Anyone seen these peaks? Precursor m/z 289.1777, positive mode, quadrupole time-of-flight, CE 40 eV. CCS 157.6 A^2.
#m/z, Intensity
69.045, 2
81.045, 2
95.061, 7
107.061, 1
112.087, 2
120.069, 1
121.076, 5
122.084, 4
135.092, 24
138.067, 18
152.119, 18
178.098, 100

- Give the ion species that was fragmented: [M+H]+
- What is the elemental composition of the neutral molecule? C14H20N6O
- Name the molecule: 1-({5H,6H,7H,8H-imidazo[1,2-a]pyridin-7-yl}methyl)-3-[2-(1H-pyrazol-1-yl)ethyl]urea
- Give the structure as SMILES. O=C(NCCn1cccn1)NCC1CCn2ccnc2C1
